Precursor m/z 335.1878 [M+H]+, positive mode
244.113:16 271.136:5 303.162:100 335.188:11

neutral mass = 334.1805
candidate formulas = C17H23FN4O2 (+0.1 ppm), C18H27N2O2P (-1.5 ppm), C10H23FN10S (-2.0 ppm), C10H20F2N10O (+4.7 ppm), C16H28ClFN2O2 (-5.4 ppm); 29 CHNOPSFCl formulas within 10 ppm
formula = C17H23FN4O2
neutral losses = CH4O (methanol) to 303.162
groups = methoxy, tertiary amine, benzene ring, piperazine, pyrazole, aryl fluoride
smiles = COC(CN1CCN(c2cc(-c3ccccc3F)n[nH]2)CC1)OC
instrument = Bruker timsTOF Pro 2
collision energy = 20 eV
ccs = 182.6
